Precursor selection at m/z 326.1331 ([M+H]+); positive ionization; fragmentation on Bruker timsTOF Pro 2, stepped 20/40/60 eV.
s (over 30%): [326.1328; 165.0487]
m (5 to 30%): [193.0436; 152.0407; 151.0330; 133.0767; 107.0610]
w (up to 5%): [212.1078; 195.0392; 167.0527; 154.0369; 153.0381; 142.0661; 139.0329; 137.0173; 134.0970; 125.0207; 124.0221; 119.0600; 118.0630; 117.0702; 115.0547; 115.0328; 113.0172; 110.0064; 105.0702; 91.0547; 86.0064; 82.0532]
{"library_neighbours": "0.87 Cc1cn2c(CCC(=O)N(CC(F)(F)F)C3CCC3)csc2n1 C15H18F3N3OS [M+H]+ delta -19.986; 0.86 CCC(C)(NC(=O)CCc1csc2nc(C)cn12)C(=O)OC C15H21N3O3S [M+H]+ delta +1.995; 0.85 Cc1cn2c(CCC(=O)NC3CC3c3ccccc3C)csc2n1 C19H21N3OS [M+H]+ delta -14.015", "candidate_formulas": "C14H22ClF2NO3 (+0.6 ppm), C13H22F2NO4P (+1.1 ppm), C18H19N3OS (+2.9 ppm), C12H24ClN3O3S (+9.6 ppm); 47 CHNOPSFCl formulas within 10 ppm", "formula": "C18H19N3OS", "rdbe": "11", "smiles": "Cc1cn2c(CCC(=O)NCC3Cc4ccccc43)csc2n1", "name": "N-({bicyclo[4.2.0]octa-1,3,5-trien-7-yl}methyl)-3-{6-methylimidazo[2,1-b][1,3]thiazol-3-yl}propanamide"}
